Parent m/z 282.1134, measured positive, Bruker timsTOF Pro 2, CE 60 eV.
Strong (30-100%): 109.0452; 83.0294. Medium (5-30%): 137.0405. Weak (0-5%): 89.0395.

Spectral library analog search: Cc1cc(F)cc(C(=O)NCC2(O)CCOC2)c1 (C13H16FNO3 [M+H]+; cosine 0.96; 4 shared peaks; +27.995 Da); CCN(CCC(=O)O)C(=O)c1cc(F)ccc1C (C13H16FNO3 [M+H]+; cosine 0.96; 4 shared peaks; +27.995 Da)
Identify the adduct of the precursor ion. [M+H]+
Exact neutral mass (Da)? 281.1063
Top-ranked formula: C14H16FNO4
Main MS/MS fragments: 137.0405 C8H6FO+; 109.0452 C7H6F+
What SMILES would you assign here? c1cc(F)c(C)c(C(=O)N2CCC(OC)(C(=O)O)C2)c1
Name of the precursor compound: 1-(3-fluoro-2-methylbenzoyl)-3-methoxypyrrolidine-3-carboxylic acid
